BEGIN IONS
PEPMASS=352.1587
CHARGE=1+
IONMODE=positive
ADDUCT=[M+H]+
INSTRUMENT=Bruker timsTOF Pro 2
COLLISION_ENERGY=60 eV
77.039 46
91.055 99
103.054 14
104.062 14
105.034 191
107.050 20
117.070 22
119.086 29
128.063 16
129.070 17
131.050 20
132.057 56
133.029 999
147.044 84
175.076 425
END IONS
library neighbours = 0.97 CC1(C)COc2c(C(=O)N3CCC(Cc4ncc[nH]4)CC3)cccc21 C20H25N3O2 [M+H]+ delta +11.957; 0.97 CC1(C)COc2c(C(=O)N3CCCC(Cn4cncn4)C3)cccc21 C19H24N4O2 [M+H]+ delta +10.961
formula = C18H25NO4S
precursor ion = C18H26NO4S+
smiles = CC1(C)COc2c(C(=O)N3CCCCC3CS(C)(=O)=O)cccc21
